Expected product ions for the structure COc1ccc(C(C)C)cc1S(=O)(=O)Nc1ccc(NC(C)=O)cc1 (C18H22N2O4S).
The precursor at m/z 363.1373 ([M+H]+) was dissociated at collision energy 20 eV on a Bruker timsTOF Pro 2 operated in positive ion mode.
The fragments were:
w [up to 5%]: 363.1371 / 107.0608 / 213.0337
m [5 to 30%]: 165.0665 / 108.0684
s [over 30%]: 150.0794 / 149.0716
